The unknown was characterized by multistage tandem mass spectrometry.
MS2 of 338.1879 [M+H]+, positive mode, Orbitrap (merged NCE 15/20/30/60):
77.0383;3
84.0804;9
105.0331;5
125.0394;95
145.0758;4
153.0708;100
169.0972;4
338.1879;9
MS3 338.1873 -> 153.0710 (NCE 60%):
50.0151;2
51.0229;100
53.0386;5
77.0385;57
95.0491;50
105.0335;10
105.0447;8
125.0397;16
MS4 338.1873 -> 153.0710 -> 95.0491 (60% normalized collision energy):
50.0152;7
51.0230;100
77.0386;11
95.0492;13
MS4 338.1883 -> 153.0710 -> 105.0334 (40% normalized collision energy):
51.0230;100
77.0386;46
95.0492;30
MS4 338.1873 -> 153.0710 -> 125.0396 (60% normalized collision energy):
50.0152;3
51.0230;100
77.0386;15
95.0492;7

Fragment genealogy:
C17H25FN3O3+ -(C8H15N3O2)-> C9H10FO+ -(C3H3F)-> C6H7O+
C17H25FN3O3+ -(C8H15N3O2)-> C9H10FO+ -(C2H5F)-> C7H5O+
C17H25FN3O3+ -(C8H15N3O2)-> C9H10FO+ -(C2H4)-> C7H6FO+
formula	C17H24FN3O3
smiles	C(=O)(NCc1ccc(OCC)c(F)c1)N1CCCC(C(=O)NC)C1
